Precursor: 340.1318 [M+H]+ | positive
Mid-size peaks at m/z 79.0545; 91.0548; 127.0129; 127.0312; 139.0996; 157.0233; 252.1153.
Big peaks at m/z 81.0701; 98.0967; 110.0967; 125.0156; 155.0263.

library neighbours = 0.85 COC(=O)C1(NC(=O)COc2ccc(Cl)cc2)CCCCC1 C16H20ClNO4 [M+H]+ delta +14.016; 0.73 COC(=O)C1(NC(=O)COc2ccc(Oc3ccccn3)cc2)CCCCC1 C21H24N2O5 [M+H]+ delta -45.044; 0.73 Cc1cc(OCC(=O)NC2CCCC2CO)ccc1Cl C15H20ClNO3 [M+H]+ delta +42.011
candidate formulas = C13H23FNO6P (-0.5 ppm), C17H22ClNO4 (+2.3 ppm), C16H17N7S (-6.2 ppm), C8H21ClF3N7S (+7.5 ppm); 59 CHNOPSFCl formulas within 10 ppm
formula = C17H22ClNO4
diagnostic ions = 125.0156 = chlorobenzyl
rdbe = 7
smiles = COC(=O)C1(NC(=O)COc2ccc(Cl)cc2C)CCCCC1
instrument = Bruker timsTOF Pro 2
collision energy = 40 eV
ccs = 178.8
